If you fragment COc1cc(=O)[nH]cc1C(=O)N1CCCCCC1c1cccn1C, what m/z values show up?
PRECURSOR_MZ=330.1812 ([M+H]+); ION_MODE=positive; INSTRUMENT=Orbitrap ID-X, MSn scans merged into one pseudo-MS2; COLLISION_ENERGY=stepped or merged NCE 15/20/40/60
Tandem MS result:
mzs: [55.0542,94.0650,98.0963,108.0806,152.0342,162.1276,249.1234,330.1812]
intensities: [10,23,63,70,83,100,38,12]
